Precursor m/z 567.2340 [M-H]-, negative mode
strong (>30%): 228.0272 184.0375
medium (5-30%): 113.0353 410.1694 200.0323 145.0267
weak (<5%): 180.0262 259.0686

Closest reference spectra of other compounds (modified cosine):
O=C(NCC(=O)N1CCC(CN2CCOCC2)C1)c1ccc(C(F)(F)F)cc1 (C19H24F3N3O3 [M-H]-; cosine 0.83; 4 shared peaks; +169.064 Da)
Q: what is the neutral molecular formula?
C29H31F3N6O3
Report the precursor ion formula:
C29H30F3N6O3-
What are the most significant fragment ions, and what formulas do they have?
410.1694 C20H23F3N3O3-, 184.0375 C9H5F3N-, 113.0353 C4H5N2O2-
Molecule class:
Benzenoids > Benzene and substituted derivatives > Benzoic acids and derivatives
Resolved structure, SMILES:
O=C(NCC(=O)N1CCC(NC2CCC(O)(c3ccc(-c4ncccn4)cn3)CC2)C1)c1cccc(C(F)(F)F)c1
MS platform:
Orbitrap ID-X
Energy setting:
NCE 20/45/60 merged
